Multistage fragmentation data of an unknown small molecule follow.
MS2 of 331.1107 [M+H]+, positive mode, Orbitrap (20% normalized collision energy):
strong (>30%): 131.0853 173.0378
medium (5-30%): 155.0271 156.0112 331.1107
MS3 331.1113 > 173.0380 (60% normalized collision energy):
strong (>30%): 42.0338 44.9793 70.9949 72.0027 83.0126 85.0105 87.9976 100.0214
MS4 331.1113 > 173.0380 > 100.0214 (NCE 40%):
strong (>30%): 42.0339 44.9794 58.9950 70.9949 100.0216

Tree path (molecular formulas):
C17H19N2O3S+ -(C11H10O)-> C6H9N2O2S+ -(C2H3NO2)-> C4H6NS+
- What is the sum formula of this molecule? C17H18N2O3S
- Candidate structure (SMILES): Cc1nc(CNC(=O)C2CCCc3ccccc32)sc1C(=O)O
